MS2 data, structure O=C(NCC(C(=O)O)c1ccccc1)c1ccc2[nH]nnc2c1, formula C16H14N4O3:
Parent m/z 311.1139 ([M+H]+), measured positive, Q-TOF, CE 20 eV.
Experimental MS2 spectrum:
over 30%: 146.034 [C7H4N3O+] 311.114 [C16H15N4O3+]
5 to 30%: 118.028 164.049 175.062 [C8H7N4O+] 265.106 [C15H13N4O+] 266.120 293.101
up to 5%: 165.045 175.055
Ion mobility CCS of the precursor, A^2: 180.5
